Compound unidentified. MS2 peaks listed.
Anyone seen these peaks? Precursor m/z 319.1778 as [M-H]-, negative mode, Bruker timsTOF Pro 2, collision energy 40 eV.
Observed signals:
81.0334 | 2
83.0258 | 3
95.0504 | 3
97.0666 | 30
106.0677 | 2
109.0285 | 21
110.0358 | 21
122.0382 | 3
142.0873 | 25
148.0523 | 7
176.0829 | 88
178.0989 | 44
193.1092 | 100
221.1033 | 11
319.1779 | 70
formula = C16H24N4O3
smiles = O=C(NC1CCCN(c2ncc[nH]c2=O)C1)C1(O)CCCCC1
